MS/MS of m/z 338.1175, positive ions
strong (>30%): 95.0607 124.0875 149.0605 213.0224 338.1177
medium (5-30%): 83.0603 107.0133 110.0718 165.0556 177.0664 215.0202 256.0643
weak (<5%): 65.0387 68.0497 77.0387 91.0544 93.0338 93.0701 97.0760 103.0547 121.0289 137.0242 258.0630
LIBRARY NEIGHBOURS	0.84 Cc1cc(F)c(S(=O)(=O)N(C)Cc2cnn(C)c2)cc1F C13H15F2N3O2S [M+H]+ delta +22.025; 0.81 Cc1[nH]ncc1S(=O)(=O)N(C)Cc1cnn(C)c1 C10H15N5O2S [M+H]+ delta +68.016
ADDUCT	[M+H]+
CANDIDATE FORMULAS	C10H22F2NO7P (+0.1 ppm), C15H19N3O4S (+1.8 ppm), C12H18ClF2N5O2 (-4.4 ppm); 68 CHNOPSFCl formulas within 10 ppm
FORMULA	C15H19N3O4S
FRAGMENTS	213.0224 C9H9O4S+; 149.0605 C9H9O2+; 124.0875 C6H10N3+
DIAGNOSTIC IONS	77.0387 = phenyl
SMILES	C1CCOc2ccc(S(=O)(=O)N(C)Cc3cnn(C)c3)cc2O1
NAME	N-methyl-N-[(1-methyl-1H-pyrazol-4-yl)methyl]-3,4-dihydro-2H-1,5-benzodioxepine-7-sulfonamide
INSTRUMENT	Bruker timsTOF Pro 2
COLLISION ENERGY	20/40/60 eV combined
CCS	184.5
